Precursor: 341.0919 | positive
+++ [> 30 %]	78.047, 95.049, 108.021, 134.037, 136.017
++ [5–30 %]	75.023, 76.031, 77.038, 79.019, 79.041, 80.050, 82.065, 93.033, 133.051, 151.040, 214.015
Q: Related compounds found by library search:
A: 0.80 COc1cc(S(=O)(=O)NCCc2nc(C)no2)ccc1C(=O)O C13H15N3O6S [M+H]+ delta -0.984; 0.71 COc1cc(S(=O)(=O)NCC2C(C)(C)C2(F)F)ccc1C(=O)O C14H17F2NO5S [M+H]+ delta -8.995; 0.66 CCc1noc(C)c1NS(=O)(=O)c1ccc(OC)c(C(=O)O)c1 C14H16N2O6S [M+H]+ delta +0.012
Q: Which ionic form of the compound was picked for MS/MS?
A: [M+H]+
Q: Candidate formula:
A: C13H16N4O5S
Q: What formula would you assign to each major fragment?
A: 151.040 C8H7O3+; 95.049 C6H7O+; 93.033 C6H5O+; 78.047 C6H6+; 77.038 C6H5+; 76.031 C6H4+; 75.023 C6H3+
Q: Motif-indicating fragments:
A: 77.038 = phenyl
Q: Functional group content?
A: carboxylic acid; methoxy; sulfonamide; benzene ring
Q: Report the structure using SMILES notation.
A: CCn1cc(CNS(=O)(=O)c2ccc(OC)c(C(=O)O)c2)nn1
Q: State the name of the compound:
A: 5-{[(1-ethyl-1H-1,2,3-triazol-4-yl)methyl]sulfamoyl}-2-methoxybenzoic acid
Q: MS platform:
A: Bruker timsTOF Pro 2
Q: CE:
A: 60 eV
Q: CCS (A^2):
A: 174.5
